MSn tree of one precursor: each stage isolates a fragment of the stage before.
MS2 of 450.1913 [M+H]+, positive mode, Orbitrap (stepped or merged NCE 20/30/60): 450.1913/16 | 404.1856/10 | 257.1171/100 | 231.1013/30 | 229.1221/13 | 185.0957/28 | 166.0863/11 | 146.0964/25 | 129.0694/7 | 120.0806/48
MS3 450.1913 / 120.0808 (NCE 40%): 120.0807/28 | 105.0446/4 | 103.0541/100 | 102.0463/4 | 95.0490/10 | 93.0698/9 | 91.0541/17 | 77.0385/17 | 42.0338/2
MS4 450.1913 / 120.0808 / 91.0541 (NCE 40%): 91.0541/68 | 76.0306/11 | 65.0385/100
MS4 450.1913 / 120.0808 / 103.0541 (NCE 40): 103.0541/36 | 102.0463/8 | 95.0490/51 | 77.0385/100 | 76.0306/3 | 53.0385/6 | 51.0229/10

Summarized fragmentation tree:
C26H28NO6+, minus C18H18O6 gives C8H10N+, minus CH3N gives C7H7+
C26H28NO6+, minus C18H18O6 gives C8H10N+, minus H3N gives C8H7+
formula: C26H27NO6
class: Carboxylic acids and derivatives / Amino acids, peptides, and analogues
smiles: Cc1c(OC(C)C(=O)NC(Cc2ccccc2)C(=O)O)ccc2c3c(c(=O)oc12)CCCC3
